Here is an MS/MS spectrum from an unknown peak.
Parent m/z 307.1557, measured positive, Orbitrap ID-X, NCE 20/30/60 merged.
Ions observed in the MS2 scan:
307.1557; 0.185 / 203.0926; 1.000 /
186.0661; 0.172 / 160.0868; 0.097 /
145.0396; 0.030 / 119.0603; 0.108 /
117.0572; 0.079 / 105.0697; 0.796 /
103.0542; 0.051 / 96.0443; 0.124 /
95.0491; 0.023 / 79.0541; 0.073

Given [M+H]+, one obtains M = 307.1557 - 1.0073 = 306.1484 Da.
14 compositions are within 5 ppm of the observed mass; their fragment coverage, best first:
C18H18N4O +1.2 ppm, 100%
C15H19FN4O2 -2.5 ppm, 100%
C8H16F2N10O +2.5 ppm, 99%
Equal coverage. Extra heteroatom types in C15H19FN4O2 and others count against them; C18H18N4O stands (+1.2 ppm, RDBE 12).
Sub-formulas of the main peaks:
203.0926 C10H11N4O+, loss of C8H8
186.0661 C10H8N3O+, loss of C8H11N
160.0868 C9H10N3+, loss of C9H9NO
117.0572 C8H7N+, loss of C10H12N3O
105.0697 C8H9+, loss of C10H10N4O
103.0542 C8H7+, loss of C10H12N4O
79.0541 C6H7+, loss of C12H12N4O
Annotation: Cc1c(C(=O)NC(C)c2ccccc2)cnn1-c1ccccn1, C18H18N4O
